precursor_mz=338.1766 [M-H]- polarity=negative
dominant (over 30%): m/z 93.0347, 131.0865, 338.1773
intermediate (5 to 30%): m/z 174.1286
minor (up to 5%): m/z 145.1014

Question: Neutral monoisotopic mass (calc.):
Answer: 339.1834
Question: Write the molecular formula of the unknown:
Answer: C21H25NO3
Question: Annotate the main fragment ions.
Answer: 174.1286 C12H16N-, 131.0865 C10H11-, 93.0347 C6H5O-
Question: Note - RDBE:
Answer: 10
Question: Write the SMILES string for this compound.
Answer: c1(C2CC(C)N(CCOc3ccccc3C(=O)O)C2)ccccc1C
Question: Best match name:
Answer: 2-{2-[2-methyl-4-(2-methylphenyl)pyrrolidin-1-yl]ethoxy}benzoic acid
Question: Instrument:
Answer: Bruker timsTOF Pro 2
Question: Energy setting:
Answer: stepped 20/40/60 eV
Question: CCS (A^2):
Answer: 184.9
